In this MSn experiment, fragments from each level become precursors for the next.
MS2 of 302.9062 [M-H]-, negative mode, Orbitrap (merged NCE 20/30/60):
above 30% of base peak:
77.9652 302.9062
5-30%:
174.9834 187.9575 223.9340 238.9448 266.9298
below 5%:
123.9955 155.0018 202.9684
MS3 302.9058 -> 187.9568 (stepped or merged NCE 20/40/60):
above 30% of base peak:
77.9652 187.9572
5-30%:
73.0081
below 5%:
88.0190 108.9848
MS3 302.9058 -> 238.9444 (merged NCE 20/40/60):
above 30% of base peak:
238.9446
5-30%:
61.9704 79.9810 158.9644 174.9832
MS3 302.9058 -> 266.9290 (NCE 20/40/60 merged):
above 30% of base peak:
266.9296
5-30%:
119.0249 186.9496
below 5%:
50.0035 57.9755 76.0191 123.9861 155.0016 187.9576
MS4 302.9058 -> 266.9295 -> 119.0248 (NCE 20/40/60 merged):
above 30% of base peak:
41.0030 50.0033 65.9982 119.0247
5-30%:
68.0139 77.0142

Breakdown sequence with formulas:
C6H5Cl2N2O4S2- -(ClH2NO2S)-> C6H3ClNO2S-
C6H5Cl2N2O4S2- -(ClH)-> C6H4ClN2O4S2-
Elemental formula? C6H6Cl2N2O4S2. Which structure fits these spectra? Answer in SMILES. O=S(N)(=O)c1cc(Cl)c(Cl)c(S(N)(=O)=O)c1. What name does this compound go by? dichlorphenamide.
